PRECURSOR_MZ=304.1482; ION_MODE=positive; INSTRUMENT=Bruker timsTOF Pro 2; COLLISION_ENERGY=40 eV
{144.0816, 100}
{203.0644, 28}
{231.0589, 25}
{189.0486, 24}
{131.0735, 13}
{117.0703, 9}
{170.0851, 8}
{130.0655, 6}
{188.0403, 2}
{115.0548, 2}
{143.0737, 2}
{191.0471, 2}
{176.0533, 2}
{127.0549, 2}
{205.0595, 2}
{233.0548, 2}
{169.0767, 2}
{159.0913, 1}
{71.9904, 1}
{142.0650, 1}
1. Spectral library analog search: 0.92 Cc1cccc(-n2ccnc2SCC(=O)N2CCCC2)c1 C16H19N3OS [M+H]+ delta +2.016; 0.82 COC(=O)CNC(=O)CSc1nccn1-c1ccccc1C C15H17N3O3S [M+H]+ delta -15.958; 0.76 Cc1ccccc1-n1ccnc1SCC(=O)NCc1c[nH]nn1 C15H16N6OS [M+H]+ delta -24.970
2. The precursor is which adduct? [M+H]+
3. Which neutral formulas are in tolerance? C10H20F3N3O4 (+1.1 ppm), C16H21N3OS (+1.3 ppm), C17H22NO2P (+7.0 ppm), C7H20F2N7O2P (+8.3 ppm), C13H25N3OS2 (-9.8 ppm); 28 CHNOPSFCl formulas within 10 ppm
4. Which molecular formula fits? C16H21N3OS
5. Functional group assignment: amide, thioether, benzene ring, imidazole
6. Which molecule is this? N,N-diethyl-2-{[1-(3-methylphenyl)-1H-imidazol-2-yl]sulfanyl}acetamide
7. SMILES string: CCN(CC)C(=O)CSc1nccn1-c1cccc(C)c1
